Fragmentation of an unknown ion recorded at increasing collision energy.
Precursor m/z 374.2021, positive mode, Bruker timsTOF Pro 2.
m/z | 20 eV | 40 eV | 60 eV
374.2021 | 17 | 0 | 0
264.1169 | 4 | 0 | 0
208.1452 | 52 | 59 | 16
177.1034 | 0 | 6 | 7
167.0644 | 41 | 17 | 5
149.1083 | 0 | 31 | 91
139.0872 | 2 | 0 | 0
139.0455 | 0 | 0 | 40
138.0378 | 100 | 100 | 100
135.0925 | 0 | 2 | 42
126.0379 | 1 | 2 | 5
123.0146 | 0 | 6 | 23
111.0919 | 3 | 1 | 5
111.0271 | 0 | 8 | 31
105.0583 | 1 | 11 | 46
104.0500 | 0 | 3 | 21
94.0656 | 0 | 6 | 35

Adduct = [M+H]+
Fragments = 208.1452 C11H18N3O+, 167.0644 C8H11N2S+, 149.1083 C9H13N2+, 139.0455 C7H9NS+, 138.0378 C7H8NS+, 135.0925 C8H11N2+, 123.0146 C6H5NS+, 105.0583 C7H7N+
Formula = C19H27N5OS
Smiles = Cc1nn(C)c(C)c1C1C(CNCc2cnc(C3CC3)s2)CC(=O)N1C
